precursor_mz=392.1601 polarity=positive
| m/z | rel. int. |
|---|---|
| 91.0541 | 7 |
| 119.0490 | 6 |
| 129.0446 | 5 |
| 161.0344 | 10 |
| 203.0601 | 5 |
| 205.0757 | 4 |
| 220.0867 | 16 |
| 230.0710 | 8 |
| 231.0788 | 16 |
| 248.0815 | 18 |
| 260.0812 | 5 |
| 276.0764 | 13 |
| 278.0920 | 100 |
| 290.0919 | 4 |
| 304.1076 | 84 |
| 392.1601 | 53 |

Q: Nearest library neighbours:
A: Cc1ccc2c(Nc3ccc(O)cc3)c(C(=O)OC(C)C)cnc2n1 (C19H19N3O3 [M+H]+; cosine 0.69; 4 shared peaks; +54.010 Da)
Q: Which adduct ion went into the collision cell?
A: [M+H]+
Q: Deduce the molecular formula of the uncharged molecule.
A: C22H21N3O4
Q: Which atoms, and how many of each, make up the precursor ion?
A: C22H22N3O4+
Q: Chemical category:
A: Diazanaphthalenes / Benzodiazines
Q: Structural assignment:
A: C#Cc1cccc(Nc2ncnc3cc4c(cc23)OCCOCCOCCO4)c1
Q: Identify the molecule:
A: Icotinib
Q: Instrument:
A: Orbitrap ID-X, MSn scans merged into one pseudo-MS2
Q: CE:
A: merged NCE 20/40/45/60
